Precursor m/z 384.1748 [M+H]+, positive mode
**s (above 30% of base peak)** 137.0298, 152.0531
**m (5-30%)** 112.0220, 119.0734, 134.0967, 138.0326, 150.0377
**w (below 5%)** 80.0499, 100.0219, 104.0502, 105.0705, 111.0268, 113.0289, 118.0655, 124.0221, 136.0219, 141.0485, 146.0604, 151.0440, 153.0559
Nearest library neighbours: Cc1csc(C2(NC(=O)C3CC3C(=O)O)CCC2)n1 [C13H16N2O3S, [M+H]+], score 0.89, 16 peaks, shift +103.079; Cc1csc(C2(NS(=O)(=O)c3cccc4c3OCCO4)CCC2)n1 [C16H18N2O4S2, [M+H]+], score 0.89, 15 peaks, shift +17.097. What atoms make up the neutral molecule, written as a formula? C21H25N3O2S. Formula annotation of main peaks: 152.0531 C8H10NS+, 150.0377 C8H8NS+, 137.0298 C7H7NS+, 136.0219 C7H6NS+, 134.0967 C9H12N+, 119.0734 C8H9N+, 112.0220 C5H6NS+, 105.0705 C8H9+. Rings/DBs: 11. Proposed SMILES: Cc1csc(C2(NC(=O)C3CC(=O)N(c4cccc(C)c4C)C3)CCC2)n1. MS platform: Bruker timsTOF Pro 2. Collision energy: 60 eV. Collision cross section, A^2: 184.8.
